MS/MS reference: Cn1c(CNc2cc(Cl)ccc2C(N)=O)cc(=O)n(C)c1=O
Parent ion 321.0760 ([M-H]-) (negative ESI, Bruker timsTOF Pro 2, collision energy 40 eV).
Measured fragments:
205.017: 100 / 179.002: 68 / 139.052: 56 /
82.030: 13 / 181.018: 12 / 233.012: 11 /
169.040: 7 / 143.025: 4 / 222.044: 3 /
125.034: 3
CCS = 173.8
